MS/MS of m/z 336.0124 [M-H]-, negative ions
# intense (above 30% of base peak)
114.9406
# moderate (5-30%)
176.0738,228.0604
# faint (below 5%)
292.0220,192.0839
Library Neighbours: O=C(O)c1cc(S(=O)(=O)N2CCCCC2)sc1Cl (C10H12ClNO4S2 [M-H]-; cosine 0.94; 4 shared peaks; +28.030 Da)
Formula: C12H16ClNO4S2
Groups: carboxylic acid, sulfonamide, piperidine, thiophene, aryl chloride
Smiles: c1(Cl)sc(S(=O)(=O)N2CC(C)CC(C)C2)cc1C(=O)O
Instrument: Orbitrap ID-X
Collision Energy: NCE 20
